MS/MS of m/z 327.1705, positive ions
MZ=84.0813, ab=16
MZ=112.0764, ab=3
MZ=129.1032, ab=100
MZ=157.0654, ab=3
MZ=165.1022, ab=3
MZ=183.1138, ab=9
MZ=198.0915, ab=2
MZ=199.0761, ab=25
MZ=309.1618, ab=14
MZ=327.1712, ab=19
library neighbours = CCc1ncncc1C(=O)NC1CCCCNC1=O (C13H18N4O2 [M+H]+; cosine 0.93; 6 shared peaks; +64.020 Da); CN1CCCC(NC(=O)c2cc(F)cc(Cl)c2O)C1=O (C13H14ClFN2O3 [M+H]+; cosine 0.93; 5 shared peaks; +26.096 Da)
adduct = [M+H]+
candidate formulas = C10H24FN6O3P (+0.2 ppm), C19H22N2O3 (+0.6 ppm), C17H24F2N2S (+1.2 ppm), C11H23FN4O6 (+9.4 ppm); 41 CHNOPSFCl formulas within 10 ppm
formula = C19H22N2O3
fragments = 199.0761 C13H11O2+; 129.1032 C6H13N2O+; 84.0813 C5H10N+
smiles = N1CCCCC(NC(=O)CCOc2ccc3ccccc3c2)C1=O
instrument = Bruker timsTOF Pro 2
collision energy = 20 eV
ccs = 179.4
